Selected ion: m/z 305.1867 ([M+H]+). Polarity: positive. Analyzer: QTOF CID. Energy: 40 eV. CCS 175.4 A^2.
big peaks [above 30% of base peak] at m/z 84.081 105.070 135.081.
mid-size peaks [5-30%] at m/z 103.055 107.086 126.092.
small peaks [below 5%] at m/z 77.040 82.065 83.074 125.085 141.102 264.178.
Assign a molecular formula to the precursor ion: C17H25N2O3+. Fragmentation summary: 135.081 C9H11O+; 105.070 C8H9+; 84.081 C5H10N+. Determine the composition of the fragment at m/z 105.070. C8H9+. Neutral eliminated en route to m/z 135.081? C8H14N2O2. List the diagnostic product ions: 84.081 = tetrahydropyridinium (piperidine type), 77.040 = phenyl. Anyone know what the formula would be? C17H24N2O3. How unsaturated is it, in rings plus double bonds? 7. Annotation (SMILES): C1CN(C(C)=O)CCC1NC(=O)COc1cc(C)ccc1C.
